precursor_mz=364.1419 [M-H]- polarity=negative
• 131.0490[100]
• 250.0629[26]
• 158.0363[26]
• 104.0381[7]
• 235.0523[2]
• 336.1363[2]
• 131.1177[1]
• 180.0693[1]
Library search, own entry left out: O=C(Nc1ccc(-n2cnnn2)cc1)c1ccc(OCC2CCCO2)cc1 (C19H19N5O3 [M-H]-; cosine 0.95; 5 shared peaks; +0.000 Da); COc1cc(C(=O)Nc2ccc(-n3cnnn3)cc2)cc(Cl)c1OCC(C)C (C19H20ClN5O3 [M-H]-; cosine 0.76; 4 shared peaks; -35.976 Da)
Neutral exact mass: 365.1488
Which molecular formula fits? C19H19N5O3
Which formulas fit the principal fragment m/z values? 131.0490 C9H7O-
Structure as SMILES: O=C(Nc1cccc(-n2cnnn2)c1)c1ccc(OCC2CCCO2)cc1
Instrument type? Bruker timsTOF Pro 2
Which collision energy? 40 eV
CCS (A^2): 199.3
